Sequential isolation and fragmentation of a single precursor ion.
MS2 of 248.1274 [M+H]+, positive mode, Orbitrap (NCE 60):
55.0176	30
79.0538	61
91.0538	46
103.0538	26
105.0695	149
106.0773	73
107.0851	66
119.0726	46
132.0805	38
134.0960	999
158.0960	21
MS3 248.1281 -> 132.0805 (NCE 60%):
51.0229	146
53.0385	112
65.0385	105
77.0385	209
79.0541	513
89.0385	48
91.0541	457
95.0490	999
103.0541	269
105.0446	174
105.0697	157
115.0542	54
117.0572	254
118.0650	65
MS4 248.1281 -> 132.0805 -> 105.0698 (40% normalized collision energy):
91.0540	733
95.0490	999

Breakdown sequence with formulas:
C14H18NO3+ -(C5H8O3)-> C9H10N+ -(CHN)-> C8H9+
formula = C14H17NO3
smiles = Cc1ccc(N2CC(C(=O)O)CCC2=O)cc1C
